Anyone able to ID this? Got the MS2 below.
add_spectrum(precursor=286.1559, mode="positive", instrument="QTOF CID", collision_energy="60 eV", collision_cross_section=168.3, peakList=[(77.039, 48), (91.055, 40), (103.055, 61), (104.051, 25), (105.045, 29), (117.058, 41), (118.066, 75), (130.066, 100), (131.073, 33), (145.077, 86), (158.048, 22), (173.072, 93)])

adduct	[M+H]+
formula	C16H19N3O2
smiles	Cc1c[nH]c(=O)n1-c1cccc(C(=O)N2CCCCC2)c1
